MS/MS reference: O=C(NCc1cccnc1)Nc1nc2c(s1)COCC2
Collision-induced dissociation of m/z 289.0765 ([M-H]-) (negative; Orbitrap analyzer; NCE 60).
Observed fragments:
- strong [above 30% of base peak]: 83.9908 [C3H2NS-], 125.0173 [C5H5N2S-]
- medium [5-30%]: 50.0031, 56.9799, 150.9965 [C6H3N2OS-]
- weak [below 5%]: 73.0112, 81.0452
